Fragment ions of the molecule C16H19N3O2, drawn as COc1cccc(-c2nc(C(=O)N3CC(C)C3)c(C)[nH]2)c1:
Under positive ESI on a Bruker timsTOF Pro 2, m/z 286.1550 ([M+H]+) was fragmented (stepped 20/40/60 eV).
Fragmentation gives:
{"productMz": [72.0808, 77.0386, 117.0578, 119.0497, 133.0654, 134.0609, 143.0610, 144.0686, 146.0606, 160.0763, 172.0635, 174.0555, 187.0871, 200.0587, 215.0821, 286.1553], "relInt": [5, 4, 5, 5, 4, 11, 2, 6, 6, 26, 6, 8, 3, 10, 100, 33], "ion": ["C4H10N+", "C6H5+", "", "", "", "", "C9H7N2+", "C9H8N2+", "", "", "C10H8N2O+", "", "C11H11N2O+", "C11H8N2O2+", "C12H11N2O2+", "C16H20N3O2+"]}
CCS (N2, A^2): 172.8
